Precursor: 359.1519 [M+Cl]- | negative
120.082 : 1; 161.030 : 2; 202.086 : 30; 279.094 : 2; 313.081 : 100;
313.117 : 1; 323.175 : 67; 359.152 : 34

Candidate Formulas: C13H21FN8O (+0.8 ppm), C17H28ClF3 (-2.0 ppm), C10H22F2N8O2 (-2.7 ppm), C13H29N2O5P (+3.4 ppm), C20H24N2O2 (-3.9 ppm); 16 CHNOPSFCl formulas within 5 ppm
Formula: C20H24N2O2
Fragments: 323.175 C20H23N2O2-; 202.086 C12H12NO2-
Neutral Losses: ClH (hydrogen chloride) to 323.175
Smiles: Cc1cc(C)cc(NC(=O)CCC(=O)Nc2cc(C)cc(C)c2)c1
Instrument: Orbitrap ID-X
Collision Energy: NCE 15
